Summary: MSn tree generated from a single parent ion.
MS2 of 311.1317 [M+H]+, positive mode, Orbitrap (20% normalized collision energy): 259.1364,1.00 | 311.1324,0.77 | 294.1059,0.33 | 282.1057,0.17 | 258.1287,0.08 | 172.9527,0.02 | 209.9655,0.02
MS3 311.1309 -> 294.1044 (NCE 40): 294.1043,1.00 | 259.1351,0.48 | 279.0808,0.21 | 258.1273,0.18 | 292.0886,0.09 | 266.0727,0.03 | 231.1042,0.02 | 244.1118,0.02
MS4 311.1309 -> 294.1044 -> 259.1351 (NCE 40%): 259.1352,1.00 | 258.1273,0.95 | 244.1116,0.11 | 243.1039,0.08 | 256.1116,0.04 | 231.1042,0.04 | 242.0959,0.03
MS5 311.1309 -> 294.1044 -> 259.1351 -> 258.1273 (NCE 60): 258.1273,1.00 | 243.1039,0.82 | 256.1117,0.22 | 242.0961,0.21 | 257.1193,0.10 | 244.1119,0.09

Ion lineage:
C19H20ClN2+ -(H3N)-> C19H17ClN+ -(Cl)-> C19H17N+ -(H)-> C19H16N+
1. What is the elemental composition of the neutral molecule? C19H19ClN2
2. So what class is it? Organoheterocyclic compounds > Benzocycloheptapyridines
3. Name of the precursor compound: Desloratadine
4. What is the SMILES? Clc1ccc2c(c1)CCc1cccnc1C2=C1CCNCC1
